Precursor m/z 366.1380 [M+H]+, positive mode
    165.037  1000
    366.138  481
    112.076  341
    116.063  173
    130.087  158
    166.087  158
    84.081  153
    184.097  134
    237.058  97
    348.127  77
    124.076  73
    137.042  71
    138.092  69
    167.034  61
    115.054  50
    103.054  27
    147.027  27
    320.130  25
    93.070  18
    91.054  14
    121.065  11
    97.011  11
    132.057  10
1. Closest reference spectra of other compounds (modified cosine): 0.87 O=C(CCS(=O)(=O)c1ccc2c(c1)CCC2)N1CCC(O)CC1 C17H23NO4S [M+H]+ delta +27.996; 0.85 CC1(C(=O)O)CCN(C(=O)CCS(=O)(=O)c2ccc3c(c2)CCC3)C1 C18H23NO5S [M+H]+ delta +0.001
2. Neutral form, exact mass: 365.1297
3. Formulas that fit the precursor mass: C9H23ClF2N7O2P (-0.1 ppm), C18H23NO5S (+2.8 ppm), C10H19F4N5O5 (-4.1 ppm), C12H24N5O4PS (+5.6 ppm), C13H19ClF3N7 (-9.7 ppm); 85 CHNOPSFCl formulas within 10 ppm
4. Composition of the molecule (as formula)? C18H23NO5S
5. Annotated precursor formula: C18H24NO5S+
6. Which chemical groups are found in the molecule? carboxylic acid, amide, sulfone, benzene ring, piperidine
7. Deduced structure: O=C(O)C1CCCN(C(=O)CCS(=O)(=O)c2ccc3c(c2)CCC3)C1
8. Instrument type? Bruker timsTOF Pro 2
9. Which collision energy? stepped 20/40/60 eV
10. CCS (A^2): 187.6
